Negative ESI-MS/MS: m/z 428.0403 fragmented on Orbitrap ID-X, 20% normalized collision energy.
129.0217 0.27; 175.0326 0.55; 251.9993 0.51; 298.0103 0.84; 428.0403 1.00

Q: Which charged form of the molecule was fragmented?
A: [M-H]-
Q: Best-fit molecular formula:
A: C19H16ClN5OS2
Q: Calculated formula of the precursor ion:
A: C19H15ClN5OS2-
Q: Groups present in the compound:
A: amide; benzene ring; pyrazole; thiazole; aryl chloride
Q: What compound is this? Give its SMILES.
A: Cc1nn(-c2nc(CC(=O)Nc3nc(-c4ccccc4)cs3)cs2)c(C)c1Cl
Q: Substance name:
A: 2-[2-(4-chloro-3,5-dimethyl-1H-pyrazol-1-yl)-1,3-thiazol-4-yl]-N-(4-phenyl-1,3-thiazol-2-yl)acetamide
